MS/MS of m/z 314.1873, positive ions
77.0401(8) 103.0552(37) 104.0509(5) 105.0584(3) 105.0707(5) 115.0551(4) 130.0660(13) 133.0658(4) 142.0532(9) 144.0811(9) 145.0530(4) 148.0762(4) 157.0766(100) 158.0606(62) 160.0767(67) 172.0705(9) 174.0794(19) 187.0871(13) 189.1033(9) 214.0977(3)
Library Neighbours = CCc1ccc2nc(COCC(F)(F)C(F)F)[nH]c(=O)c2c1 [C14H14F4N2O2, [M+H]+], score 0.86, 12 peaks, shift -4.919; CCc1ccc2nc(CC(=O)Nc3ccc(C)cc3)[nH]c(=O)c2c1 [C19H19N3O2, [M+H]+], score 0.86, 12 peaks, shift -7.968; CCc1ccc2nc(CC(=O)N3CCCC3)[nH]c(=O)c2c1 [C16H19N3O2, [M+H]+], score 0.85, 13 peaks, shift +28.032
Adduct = [M+H]+
Formula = C18H23N3O2
Smiles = [nH]1c(CC(=O)NC2CCCCC2)nc2ccc(CC)cc2c1=O
Instrument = Bruker timsTOF Pro 2
Collision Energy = 60 eV
Ccs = 184.9
